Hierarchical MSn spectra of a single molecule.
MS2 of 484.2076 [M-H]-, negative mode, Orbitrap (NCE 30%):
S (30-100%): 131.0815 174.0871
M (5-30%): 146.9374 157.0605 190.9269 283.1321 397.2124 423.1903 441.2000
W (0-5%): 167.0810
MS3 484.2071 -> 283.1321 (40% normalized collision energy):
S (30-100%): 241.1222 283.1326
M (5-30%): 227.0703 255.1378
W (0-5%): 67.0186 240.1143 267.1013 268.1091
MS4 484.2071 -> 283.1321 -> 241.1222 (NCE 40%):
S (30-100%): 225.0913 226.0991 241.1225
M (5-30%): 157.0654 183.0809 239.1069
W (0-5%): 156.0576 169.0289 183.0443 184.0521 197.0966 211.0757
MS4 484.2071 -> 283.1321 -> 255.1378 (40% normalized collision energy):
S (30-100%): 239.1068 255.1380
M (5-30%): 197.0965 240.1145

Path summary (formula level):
C25H30N3O7- -(C7H11N3O4)-> C18H19O3- -(C2H2O)-> C16H17O2-
C25H30N3O7- -(C7H11N3O4)-> C18H19O3- -(CO)-> C17H19O2-
formula	C25H31N3O7
name	EiM07-29236
smiles	Cc1c(CC(=O)NC(CCCNC(N)=O)C(=O)O)c(=O)oc2c(C)c3occ(C(C)(C)C)c3cc12
